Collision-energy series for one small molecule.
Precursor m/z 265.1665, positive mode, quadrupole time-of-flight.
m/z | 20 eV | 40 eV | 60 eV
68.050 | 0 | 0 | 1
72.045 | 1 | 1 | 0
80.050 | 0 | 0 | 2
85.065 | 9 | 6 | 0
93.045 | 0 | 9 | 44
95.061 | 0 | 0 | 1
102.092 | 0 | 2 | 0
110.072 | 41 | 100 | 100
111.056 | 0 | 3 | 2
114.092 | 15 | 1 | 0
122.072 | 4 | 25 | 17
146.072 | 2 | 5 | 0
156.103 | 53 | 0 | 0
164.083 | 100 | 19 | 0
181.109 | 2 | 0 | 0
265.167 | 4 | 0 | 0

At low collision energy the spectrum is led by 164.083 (C8H10N3O+); at high energy, 110.072 (C5H8N3+) takes over.
Precursor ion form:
[M+H]+
Major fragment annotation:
164.083 C8H10N3O+; 156.103 C8H14NO2+; 122.072 C6H8N3+; 114.092 C6H12NO+; 110.072 C5H8N3+; 93.045 C5H5N2+
Which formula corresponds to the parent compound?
C13H20N4O2
Q: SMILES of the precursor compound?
Cc1ccnc(NC(=O)CCNC(=O)CC(C)C)n1
